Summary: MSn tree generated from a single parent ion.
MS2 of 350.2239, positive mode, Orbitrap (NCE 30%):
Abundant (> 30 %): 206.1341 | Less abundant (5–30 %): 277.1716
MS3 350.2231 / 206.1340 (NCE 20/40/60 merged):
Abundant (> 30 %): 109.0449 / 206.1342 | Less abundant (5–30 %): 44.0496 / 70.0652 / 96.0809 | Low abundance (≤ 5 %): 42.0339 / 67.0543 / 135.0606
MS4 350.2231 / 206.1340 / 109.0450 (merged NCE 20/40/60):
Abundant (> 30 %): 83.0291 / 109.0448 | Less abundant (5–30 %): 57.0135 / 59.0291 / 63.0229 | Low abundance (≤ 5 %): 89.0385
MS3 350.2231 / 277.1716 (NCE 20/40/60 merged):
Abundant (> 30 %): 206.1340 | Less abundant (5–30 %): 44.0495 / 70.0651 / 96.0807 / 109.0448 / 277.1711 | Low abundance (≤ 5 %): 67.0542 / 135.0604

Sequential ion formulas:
C19H29FN3O2+, minus C6H12N2O2 gives C13H17FN+, minus C6H11N gives C7H6F+
C19H29FN3O2+, minus C3H7NO gives C16H22FN2O+
ADDUCT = [M+H]+
FORMULA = C19H28FN3O2
SMILES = CC(NC(=O)CN1CCC(Cc2cccc(F)c2)CC1)C(=O)N(C)C
